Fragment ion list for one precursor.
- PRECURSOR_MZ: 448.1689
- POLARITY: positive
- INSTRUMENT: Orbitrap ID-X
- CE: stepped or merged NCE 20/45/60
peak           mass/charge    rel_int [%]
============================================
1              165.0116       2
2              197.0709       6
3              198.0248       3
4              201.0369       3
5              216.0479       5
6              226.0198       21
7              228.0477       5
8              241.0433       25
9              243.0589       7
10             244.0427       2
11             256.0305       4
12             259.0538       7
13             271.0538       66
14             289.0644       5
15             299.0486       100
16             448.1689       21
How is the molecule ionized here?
[M+H]+
Mass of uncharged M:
447.1617
Looking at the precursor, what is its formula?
C25H26N3O3S+
Give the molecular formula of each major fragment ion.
299.0486 C15H11N2O3S+, 271.0538 C14H11N2O2S+, 259.0538 C13H11N2O2S+, 243.0589 C13H11N2OS+, 241.0433 C13H9N2OS+, 226.0198 C12H6N2OS+
What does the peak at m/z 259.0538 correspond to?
C13H11N2O2S+
Neutral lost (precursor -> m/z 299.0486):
C10H15N
So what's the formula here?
C25H25N3O3S
What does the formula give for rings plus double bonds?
15
Functional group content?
amide; methoxy; benzene ring; thiophene; pyrimidine
Which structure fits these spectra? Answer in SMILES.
CCc1cccc(CC)c1NC(=O)Cn1cnc2scc(-c3ccc(OC)cc3)c2c1=O
